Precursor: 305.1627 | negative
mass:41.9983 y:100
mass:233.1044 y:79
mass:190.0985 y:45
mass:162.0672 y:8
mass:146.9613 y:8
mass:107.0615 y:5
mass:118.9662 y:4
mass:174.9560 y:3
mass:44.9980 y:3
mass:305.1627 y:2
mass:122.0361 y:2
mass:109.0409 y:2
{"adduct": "[M-H]-", "candidate_formulas": "C15H22N4O3 (+2.6 ppm), C13H27N2O4P (-2.8 ppm), C13H24F2N4S (+3.3 ppm), C14H27ClN2O3 (-3.4 ppm), C15H30O2S2 (+4.1 ppm); 6 CHNOPSFCl formulas within 5 ppm", "formula": "C15H22N4O3", "fragments": "233.1044 C11H13N4O2-, 190.0985 C10H12N3O-, 162.0672 C8H8N3O-, 107.0615 C6H7N2-, 41.9983 CNO-", "diagnostic_ions": "41.9983 = cyanate", "smiles": "C1CC1COC(=O)NC1CCCN(c2nc(C)cc(=O)[nH]2)C1", "instrument": "Orbitrap ID-X, MSn scans merged into one pseudo-MS2", "collision_energy": "stepped or merged NCE 15/20/40/60"}
